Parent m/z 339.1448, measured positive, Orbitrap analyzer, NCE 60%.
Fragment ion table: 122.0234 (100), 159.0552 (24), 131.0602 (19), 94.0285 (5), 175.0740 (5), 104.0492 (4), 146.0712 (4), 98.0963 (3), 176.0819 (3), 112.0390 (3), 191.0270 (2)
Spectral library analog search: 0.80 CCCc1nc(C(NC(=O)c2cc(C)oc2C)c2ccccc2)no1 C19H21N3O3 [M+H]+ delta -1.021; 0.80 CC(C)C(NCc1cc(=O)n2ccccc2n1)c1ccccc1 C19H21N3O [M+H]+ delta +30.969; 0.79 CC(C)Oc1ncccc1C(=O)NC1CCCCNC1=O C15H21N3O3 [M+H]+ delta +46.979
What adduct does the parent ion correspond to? [M+H]+
Formula: C18H18N4O3
Key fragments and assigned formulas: 176.0819 C9H10N3O+; 175.0740 C9H9N3O+; 159.0552 C9H7N2O+; 146.0712 C8H8N3+; 131.0602 C8H7N2+; 122.0234 C6H4NO2+; 104.0492 C7H6N+; 94.0285 C5H4NO+
Substructure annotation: amide, pyridine, furan
Molecular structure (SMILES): c1cnc(-c2ccco2)c(CNC(=O)c2ccc(OC(C)C)nc2)n1
